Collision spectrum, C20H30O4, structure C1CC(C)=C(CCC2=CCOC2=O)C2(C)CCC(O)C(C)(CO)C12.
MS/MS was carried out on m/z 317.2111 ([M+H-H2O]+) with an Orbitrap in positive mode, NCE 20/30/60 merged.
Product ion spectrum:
High [>30%]: 299.202, 287.202 [C19H27O2+], 259.170 [C17H23O2+], 217.123 [C14H17O2+], 111.080 [C7H11O+], 105.069 [C8H9+], 93.069 [C7H9+]
